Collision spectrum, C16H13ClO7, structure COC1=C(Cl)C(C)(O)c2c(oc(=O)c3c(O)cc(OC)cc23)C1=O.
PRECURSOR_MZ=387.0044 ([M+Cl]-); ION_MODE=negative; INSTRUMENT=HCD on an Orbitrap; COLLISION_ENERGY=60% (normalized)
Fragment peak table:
  44.9978 → 17
  59.0134 → 100
  71.0134 → 35
  85.0291 → 8
  89.0240 → 10
  101.0240 → 5
  113.0241 → 4
  185.0236 → 6
  189.0184 → 5
  213.0185 → 12
  292.9843 → 7
  320.9787 → 15
